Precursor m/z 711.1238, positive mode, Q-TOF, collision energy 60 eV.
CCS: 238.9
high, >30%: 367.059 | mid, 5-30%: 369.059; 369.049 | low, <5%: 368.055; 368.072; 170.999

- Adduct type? [2M+Na]+
- Molecular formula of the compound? C16H13ClN4O3
- Formula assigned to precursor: C32H26Cl2N8NaO6+
- Which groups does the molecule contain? amide, methoxy, benzene ring, pyridine, aryl chloride
- What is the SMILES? COc1ccc(Cl)cc1C(=O)NCc1nc(-c2ccccn2)no1
